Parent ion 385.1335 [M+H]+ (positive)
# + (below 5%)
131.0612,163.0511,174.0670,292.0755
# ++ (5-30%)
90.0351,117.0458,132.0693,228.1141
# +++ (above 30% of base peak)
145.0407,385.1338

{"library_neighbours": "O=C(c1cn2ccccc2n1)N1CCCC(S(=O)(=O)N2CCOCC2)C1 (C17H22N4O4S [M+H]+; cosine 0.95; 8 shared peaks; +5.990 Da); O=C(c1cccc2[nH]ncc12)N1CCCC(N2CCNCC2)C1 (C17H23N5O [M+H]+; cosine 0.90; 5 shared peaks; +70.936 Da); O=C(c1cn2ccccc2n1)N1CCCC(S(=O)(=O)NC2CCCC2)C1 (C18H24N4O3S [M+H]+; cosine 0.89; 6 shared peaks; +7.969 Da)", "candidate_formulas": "C11H19ClF6N6 (-0.4 ppm), C18H28Cl2F2S (+1.4 ppm), C19H20N4O3S (+1.6 ppm), C17H27Cl2FO4 (-2.1 ppm), C15H26Cl2F4O2 (+4.2 ppm); 132 CHNOPSFCl formulas within 10 ppm", "formula": "C19H20N4O3S", "fragments": "228.1141 C13H14N3O+, 145.0407 C8H5N2O+, 117.0458 C7H5N2+", "smiles": "O=C(c1cn2ccccc2n1)N1CCCC(S(=O)(=O)Nc2ccccc2)C1", "instrument": "Bruker timsTOF Pro 2", "collision_energy": "stepped 20/40/60 eV", "ccs": "187.7"}
